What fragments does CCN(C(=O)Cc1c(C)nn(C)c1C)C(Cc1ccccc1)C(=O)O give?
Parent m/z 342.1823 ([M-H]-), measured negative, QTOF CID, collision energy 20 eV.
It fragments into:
147.045 [7] (C9H7O2-)
192.103 [100] (C11H14NO2-)
194.130 [12] (C10H16N3O-)
342.182 [7] (C19H24N3O3-)
